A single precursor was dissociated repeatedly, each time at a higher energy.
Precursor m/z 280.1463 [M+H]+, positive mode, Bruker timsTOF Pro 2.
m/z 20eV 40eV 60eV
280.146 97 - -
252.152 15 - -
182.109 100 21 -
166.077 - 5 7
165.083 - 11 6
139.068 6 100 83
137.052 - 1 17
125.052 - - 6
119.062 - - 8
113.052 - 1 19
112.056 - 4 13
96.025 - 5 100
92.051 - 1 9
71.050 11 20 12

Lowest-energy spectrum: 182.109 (C9H13FN3+) on top. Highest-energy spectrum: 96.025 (C5H3FN+) on top.
{"fragments": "252.152 C13H19FN3O+; 182.109 C9H13FN3+; 165.083 C9H10FN2+; 139.068 C7H8FN2+; 137.052 C7H6FN2+; 113.052 C5H6FN2+; 96.025 C5H3FN+; 71.050 C4H7O+", "formula": "C14H18FN3O2", "smiles": "O=C(C1CCCO1)N1CCN(c2cccc(F)n2)CC1"}
